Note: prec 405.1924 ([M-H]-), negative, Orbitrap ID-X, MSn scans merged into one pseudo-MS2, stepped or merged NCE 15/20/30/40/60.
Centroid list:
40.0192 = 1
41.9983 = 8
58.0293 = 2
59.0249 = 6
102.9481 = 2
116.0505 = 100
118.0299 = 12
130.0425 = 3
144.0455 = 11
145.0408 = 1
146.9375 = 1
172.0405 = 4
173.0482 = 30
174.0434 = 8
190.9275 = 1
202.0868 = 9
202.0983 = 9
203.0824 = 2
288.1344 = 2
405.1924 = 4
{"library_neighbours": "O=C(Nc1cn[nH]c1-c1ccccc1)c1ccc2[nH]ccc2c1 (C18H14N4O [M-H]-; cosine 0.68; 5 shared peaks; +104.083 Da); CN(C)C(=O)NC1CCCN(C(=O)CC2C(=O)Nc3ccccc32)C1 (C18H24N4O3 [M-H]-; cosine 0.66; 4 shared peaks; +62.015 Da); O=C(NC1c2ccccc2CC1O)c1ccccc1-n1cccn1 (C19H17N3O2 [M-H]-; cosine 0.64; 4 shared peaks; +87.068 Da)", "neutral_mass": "406.2005", "formula": "C23H26N4O3", "fragments": "173.0482 C10H7NO2-, 118.0299 C7H4NO-, 116.0505 C8H6N-", "diagnostic_ions": "41.9983 = cyanate", "smiles": "CCOc1ccc(N2CC(NC(=O)NCCn3ccc4ccccc43)CC2=O)cc1"}
